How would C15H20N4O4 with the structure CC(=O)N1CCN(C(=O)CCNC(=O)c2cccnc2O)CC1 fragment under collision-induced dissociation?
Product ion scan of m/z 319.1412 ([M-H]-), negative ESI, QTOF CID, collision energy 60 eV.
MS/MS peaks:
92.0139  0.21 (C5H2NO-)
94.0302  1.00 (C5H4NO-)
119.0249  0.49 (C6H3N2O-)
137.0353  0.21 (C6H5N2O2-)
